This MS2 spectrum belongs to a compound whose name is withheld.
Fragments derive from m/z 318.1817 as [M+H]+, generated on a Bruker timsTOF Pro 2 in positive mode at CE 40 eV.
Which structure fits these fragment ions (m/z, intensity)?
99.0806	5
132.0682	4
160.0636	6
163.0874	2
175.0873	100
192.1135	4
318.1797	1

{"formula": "C17H23N3O3", "smiles": "COc1ccc2c(c1)nc(CNC(=O)C1CCCOC1C)n2C"}
